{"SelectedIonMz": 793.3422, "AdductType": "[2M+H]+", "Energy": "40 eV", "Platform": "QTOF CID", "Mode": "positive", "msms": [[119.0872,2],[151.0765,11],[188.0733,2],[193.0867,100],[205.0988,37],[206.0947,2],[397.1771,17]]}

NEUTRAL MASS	396.1685
FORMULA	C22H24N2O5
RDBE	12
SMILES	COC(=O)CC(NC(=O)c1ccc2c(c1)CCN2C(C)=O)c1ccc(OC)cc1
